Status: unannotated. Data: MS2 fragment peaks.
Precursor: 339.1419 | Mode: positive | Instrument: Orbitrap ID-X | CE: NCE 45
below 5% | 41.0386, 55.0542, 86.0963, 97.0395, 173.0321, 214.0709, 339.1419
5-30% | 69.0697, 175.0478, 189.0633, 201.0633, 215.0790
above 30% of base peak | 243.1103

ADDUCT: [M+H]+
PRECURSOR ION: C16H18F3N4O+
FORMULA: C16H17F3N4O
SMILES: c1cnc(OCC2CCN(c3ccnc(C(F)(F)F)c3)CC2)cn1
